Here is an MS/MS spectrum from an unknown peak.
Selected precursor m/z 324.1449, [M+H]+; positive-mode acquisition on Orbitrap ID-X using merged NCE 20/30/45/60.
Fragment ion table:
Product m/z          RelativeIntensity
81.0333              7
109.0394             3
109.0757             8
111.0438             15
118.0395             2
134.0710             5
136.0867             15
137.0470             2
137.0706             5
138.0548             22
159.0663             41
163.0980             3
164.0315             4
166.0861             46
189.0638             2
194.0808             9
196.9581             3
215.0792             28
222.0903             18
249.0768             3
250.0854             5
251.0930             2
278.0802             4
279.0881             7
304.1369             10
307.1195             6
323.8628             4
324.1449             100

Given [M+H]+, one obtains M = 324.1449 - 1.0073 = 323.1376 Da.
Only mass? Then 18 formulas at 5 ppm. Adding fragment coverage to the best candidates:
C9H21N7O4S +0.2 ppm, 69%
C17H17N5O2 -1.9 ppm, 91%
C9H19ClFN9O -2.7 ppm, 60%
C10H22FN7S2 +4.4 ppm, 58%
With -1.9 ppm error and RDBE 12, C17H17N5O2 fits the fragments better than the alternatives.
Assigned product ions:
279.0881 C15H11N4O2+, loss of C2H7N
159.0663 C8H7N4+, loss of C9H11NO2
136.0867 C7H10N3+, loss of C10H8N2O2
111.0438 C6H7O2+, loss of C11H11N5
81.0333 C5H5O+, loss of C12H13N5O
Substructure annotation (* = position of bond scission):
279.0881 *Oc1cc(C2N=C(*)Nc3nc4ccccc4n32)ccc1O
111.0438 *Oc1cc(*)ccc1O
Best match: CCOc1cc(C2N=C(N)Nc3nc4ccccc4n32)ccc1O [C17H17N5O2]
